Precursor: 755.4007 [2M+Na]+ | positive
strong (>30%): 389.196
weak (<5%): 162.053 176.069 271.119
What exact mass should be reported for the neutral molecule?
366.2056
Which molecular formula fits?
C21H26N4O2
What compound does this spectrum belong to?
N-cyclopropyl-N-[3-(2-methylphenyl)cyclobutyl]-1-(oxolan-3-yl)-1H-1,2,3-triazole-4-carboxamide
What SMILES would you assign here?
Cc1ccccc1C1CC(N(C(=O)c2cn(C3CCOC3)nn2)C2CC2)C1
Instrument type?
Bruker timsTOF Pro 2
Collision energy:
60 eV
Collision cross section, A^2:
275.2
